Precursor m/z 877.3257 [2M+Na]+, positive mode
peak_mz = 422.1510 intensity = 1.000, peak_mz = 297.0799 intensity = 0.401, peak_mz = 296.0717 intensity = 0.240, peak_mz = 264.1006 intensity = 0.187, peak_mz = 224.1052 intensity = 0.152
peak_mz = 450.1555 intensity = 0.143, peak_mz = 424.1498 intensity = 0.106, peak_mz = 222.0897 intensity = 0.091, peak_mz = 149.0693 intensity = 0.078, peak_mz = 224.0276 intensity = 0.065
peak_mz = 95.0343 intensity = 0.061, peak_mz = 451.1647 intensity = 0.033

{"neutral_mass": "427.1678", "formula": "C21H25N5O3S", "precursor_ion": "C42H50N10NaO6S2+", "fragments": "296.0717 C15H15NNaO2S+; 224.1052 C13H15NNaO+; 222.0897 C13H13NNaO+", "rdbe": "12", "smiles": "C1CCOC1Cn1nnnc1SCC(=O)N(C)Cc1ccc2cc(OC)ccc2c1", "instrument": "Bruker timsTOF Pro 2", "collision_energy": "60 eV", "ccs": "279.8"}
